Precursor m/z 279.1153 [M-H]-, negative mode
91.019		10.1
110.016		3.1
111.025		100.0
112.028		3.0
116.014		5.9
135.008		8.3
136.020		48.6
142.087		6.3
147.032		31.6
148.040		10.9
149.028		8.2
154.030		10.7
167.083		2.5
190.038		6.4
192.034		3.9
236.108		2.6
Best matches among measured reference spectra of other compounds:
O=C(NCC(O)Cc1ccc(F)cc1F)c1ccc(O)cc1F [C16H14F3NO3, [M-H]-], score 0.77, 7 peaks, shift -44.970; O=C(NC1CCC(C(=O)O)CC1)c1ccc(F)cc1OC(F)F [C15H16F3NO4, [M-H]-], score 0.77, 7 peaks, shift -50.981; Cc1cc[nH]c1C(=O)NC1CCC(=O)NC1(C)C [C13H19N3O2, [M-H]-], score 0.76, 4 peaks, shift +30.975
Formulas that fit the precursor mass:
C14H17FN2O3 (+0.9 ppm), C12H22FO4P (-5.0 ppm), C7H20N8S2 (-9.5 ppm); 25 CHNOPSFCl formulas within 10 ppm
What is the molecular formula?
C14H17FN2O3
SMILES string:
c1(F)cccc(O)c1C(=O)N(CC(N)=O)C1CCCC1
Common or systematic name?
2-[N-cyclopentyl-1-(2-fluoro-6-hydroxyphenyl)formamido]acetamide
Instrument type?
Bruker timsTOF Pro 2
Which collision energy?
40 eV
Collision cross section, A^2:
160.4
